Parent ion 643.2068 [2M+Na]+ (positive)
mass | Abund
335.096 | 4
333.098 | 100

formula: C15H19ClN2O3
instrument: Bruker timsTOF Pro 2
collision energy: 20 eV
ccs: 246.8
